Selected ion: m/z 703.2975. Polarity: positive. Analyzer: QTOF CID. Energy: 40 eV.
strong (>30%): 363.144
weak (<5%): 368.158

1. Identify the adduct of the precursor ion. [2M+Na]+
2. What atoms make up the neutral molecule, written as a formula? C18H20N4O3
3. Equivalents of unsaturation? 11
